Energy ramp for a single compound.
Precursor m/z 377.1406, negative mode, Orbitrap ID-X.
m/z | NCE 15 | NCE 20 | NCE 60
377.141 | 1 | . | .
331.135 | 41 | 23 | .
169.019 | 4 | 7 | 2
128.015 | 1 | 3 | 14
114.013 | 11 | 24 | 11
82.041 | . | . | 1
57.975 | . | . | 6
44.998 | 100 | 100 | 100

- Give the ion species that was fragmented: [M+HCOO]-
- MS2 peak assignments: 331.135 C15H19N6OS-, 114.013 C3H4N3S-
- what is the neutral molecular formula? C15H20N6OS
- Annotated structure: Cc1nnc(SCC(=O)N2CCN(c3ccccc3)CC2)n1N
